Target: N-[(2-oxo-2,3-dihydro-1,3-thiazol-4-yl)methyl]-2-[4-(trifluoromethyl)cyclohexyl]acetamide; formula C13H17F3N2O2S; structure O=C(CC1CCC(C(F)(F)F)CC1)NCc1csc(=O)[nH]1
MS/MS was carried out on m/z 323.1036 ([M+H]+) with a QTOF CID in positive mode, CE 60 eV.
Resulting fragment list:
| m/z | rel. int. | ion |
|---|---|---|
| 70.0297 | 43 | C3H4NO+ |
| 97.0453 | 20 | C6H6F+ |
| 103.0363 | 13 | C5H5F2+ |
| 105.0708 | 17 |  |
| 109.0447 | 16 | C7H6F+ |
| 114.0015 | 100 |  |
| 123.0615 | 14 |  |
| 125.0767 | 32 |  |
